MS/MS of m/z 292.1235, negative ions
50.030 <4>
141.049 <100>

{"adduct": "[M-H]-", "formula": "C13H19N5OS", "fragments": "141.049 C6H9N2S-", "groups": "urea, pyrazole, thiazole", "smiles": "n1c(C)cc(CNC(=O)Nc2ncc(C(C)C)s2)n1C", "instrument": "Bruker timsTOF Pro 2", "collision_energy": "20 eV", "ccs": "200.0"}
